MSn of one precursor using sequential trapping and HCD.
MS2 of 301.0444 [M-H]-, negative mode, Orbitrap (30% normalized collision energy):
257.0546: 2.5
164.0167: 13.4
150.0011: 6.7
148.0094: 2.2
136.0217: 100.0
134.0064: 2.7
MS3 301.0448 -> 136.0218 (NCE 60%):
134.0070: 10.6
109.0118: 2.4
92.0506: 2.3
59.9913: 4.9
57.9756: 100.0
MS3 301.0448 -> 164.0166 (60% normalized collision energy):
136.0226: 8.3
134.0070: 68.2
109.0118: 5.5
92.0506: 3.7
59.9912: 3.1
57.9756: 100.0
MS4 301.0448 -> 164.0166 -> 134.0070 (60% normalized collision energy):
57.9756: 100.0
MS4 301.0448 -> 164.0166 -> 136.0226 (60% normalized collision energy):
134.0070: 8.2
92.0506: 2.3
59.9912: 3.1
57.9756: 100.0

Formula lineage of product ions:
C15H10FN2O2S- -(C8H4FNO2)-> C7H6NS-
C15H10FN2O2S- -(C7H4FNO)-> C8H6NOS- -(CH2O)-> C7H4NS-
C15H10FN2O2S- -(C7H4FNO)-> C8H6NOS- -(CO)-> C7H6NS-
Q: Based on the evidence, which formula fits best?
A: C15H11FN2O2S
Q: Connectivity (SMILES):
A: O=C(Cn1c(=O)sc2ccccc21)Nc1cccc(F)c1
